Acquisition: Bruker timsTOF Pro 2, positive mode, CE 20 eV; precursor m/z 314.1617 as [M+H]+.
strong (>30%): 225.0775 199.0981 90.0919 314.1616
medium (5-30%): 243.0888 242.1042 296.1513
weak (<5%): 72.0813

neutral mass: 313.1539
precursor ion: C16H20N5O2+
fragments: 225.0775 C12H9N4O+; 199.0981 C11H11N4+; 90.0919 C4H12NO+
formula: C16H19N5O2
rdbe: 10
groups: alcohol; nitrile; urea; benzene ring; pyrazole
name: 1-[1-(3-cyanophenyl)-5-methyl-1H-pyrazol-3-yl]-3-[(2S)-1-hydroxybutan-2-yl]urea
smiles: CCC(CO)NC(=O)Nc1cc(C)n(-c2cccc(C#N)c2)n1
